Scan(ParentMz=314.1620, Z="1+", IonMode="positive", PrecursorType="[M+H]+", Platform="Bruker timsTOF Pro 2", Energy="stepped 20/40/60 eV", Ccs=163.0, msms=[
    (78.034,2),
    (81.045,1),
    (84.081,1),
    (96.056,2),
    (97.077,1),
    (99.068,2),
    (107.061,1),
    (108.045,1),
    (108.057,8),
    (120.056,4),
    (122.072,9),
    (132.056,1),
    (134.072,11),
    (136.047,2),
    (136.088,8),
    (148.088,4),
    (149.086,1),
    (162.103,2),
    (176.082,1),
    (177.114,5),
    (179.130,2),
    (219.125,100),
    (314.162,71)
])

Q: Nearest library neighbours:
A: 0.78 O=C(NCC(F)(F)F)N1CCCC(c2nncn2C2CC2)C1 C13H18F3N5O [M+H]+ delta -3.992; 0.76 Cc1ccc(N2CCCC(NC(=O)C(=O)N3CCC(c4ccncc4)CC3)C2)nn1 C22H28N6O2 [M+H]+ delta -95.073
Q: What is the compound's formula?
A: C16H19N5O2
Q: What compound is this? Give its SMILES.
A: O=C(COc1cccnc1)N1CCCN(c2cccnn2)CC1
